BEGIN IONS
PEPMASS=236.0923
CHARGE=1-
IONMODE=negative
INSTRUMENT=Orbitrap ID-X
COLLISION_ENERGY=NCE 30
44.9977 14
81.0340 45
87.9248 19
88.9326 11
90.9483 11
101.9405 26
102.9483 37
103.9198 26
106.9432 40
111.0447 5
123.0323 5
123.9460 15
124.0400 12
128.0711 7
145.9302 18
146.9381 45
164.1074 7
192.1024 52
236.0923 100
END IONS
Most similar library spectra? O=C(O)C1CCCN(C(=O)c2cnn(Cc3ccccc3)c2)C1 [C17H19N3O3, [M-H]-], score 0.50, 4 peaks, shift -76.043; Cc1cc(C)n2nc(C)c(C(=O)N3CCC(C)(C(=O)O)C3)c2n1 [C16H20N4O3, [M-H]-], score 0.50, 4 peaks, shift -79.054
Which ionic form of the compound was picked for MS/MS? [M-H]-
From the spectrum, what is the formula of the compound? C12H15NO4
Annotate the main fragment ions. 192.1024 C11H14NO2-, 81.0340 C5H5O-, 44.9977 CHO2-
Structure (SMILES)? Cc1occc1C(=O)NC1(C(=O)O)CCCC1
